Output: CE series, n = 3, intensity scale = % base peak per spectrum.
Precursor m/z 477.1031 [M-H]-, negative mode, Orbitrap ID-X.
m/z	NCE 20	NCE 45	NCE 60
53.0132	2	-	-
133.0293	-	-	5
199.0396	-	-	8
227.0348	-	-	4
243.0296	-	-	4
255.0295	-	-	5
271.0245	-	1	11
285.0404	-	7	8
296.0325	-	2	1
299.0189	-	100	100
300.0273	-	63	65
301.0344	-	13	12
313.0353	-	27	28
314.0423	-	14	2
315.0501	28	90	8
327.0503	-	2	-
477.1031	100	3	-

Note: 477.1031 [C22H21O12-] is the top peak at low CE, replaced by 299.0189 [C15H7O7-] once the energy is high.
Fragments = 315.0501 C16H11O7-; 314.0423 C16H10O7-; 313.0353 C16H9O7-; 301.0344 C15H9O7-; 300.0273 C15H8O7-; 299.0189 C15H7O7-; 271.0245 C14H7O6-
Formula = C22H22O12
Class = Flavonoids
Smiles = COc1c(OC2OC(CO)C(O)C(O)C2O)cc2oc(-c3ccc(O)c(O)c3)cc(=O)c2c1O
Name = Nepitrin
Reported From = Salvia rosmarinus, Pentanema britannicum, Salvia officinalis and others
